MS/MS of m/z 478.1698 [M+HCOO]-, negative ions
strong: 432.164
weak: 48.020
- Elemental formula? C24H21F2N5O
- What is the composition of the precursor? C25H22F2N5O3-
- Structure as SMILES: O=C(c1cc(F)ccc1F)N1CCC2(C1)Nc1cccnc1N=C2NCc1ccccc1
- Instrument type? Orbitrap ID-X
- Which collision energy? NCE 20
